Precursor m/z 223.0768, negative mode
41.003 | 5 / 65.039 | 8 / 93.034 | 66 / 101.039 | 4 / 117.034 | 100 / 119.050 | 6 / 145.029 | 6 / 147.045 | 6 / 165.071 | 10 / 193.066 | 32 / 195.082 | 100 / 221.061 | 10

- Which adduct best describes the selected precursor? [M-H]-
- Candidate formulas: C6H14FN4O2P (+1.1 ppm), C15H12O2 (+1.5 ppm), C9H18Cl2N2 (-2.8 ppm); 9 CHNOPSFCl formulas within 5 ppm
- Neutral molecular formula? C15H12O2
- Interpreted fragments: 195.082 C14H11O-; 117.034 C8H5O-; 93.034 C6H5O-
- Predicted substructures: ketone; phenol; benzene ring
- Compound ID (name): 2-Hydroxychalcone
- In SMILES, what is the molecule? O=C(C=Cc1ccccc1O)c1ccccc1
- MS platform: Orbitrap ID-X
- CE: NCE 60
